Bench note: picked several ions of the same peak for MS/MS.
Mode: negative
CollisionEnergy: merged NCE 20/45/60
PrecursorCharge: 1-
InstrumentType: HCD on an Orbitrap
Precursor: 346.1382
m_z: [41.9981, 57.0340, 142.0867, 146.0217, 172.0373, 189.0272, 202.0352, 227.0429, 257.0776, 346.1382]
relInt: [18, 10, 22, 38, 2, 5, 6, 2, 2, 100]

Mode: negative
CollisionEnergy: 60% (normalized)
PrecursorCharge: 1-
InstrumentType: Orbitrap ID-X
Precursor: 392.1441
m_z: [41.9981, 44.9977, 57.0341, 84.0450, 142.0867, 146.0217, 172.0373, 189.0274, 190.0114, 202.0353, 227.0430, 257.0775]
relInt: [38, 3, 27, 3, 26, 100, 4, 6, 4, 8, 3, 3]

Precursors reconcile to 347.1455 from 346.1382 as [M-H]-, 347.1459 from 392.1441 as [M+HCOO]-.
Formula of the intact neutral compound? C15H20F3N3O3. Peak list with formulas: from the [M-H]- precursor, 146.0217 C6H3F3N-; 142.0867 C7H12NO2-; 57.0340 C3H5O-; 41.9981 CNO-. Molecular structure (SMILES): CC1COCC(CO)(CNC(=O)c2ccnc(C(F)(F)F)c2)N1C.
